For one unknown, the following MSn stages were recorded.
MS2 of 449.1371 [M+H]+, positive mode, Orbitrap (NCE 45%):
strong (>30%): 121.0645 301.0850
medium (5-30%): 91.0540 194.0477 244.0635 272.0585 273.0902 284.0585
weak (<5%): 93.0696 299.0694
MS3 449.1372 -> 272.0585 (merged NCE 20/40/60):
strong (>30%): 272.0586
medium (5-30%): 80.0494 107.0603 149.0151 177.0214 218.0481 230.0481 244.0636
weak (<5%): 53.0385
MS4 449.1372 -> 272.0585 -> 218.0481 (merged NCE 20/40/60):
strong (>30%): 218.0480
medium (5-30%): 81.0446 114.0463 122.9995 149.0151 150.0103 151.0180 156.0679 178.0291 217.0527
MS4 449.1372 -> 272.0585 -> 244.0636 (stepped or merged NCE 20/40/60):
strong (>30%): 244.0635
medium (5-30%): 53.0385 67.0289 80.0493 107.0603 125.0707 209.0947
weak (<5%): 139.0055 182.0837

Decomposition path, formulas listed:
C24H22ClN4O3+ -(C10H11NO2)-> C14H11ClN3O+ -(C3H2O)-> C11H9ClN3+
C24H22ClN4O3+ -(C10H11NO2)-> C14H11ClN3O+ -(CO)-> C13H11ClN3+
Q: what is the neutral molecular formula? C24H21ClN4O3
Structure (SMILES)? COc1ccccc1CC(=O)N1CCc2c(nc3cc(-c4ccccc4Cl)[nH]n3c2=O)C1
